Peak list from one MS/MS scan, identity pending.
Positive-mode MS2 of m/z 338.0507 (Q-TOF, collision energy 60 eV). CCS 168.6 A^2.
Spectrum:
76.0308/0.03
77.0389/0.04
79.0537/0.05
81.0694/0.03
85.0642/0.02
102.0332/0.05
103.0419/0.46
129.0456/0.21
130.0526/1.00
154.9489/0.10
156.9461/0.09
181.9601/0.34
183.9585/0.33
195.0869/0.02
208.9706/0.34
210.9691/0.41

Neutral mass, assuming [M+H]+: 338.0507 - 1.0073 = 337.0434 Da.
Elemental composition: C14H16BrN3O2, +2.5 ppm, RDBE 8.
Top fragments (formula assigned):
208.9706 C8H6BrN2+, loss of C6H11NO2
181.9601 C7H5BrN+, loss of C7H12N2O2
154.9489 C6H4Br+, loss of C8H13N3O2
130.0526 C8H6N2+, loss of C6H11BrNO2
129.0456 C8H5N2+, loss of C6H12BrNO2
103.0419 C7H5N+, loss of C7H12BrN2O2
102.0332 C7H4N+, loss of C7H13BrN2O2
79.0537 C6H7+, loss of C8H10BrN3O2
77.0389 C6H5+, loss of C8H12BrN3O2; phenyl
Record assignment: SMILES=N#Cc1cc(Br)ccc1NCC1(C(N)=O)CCOCC1; formula=C14H16BrN3O2
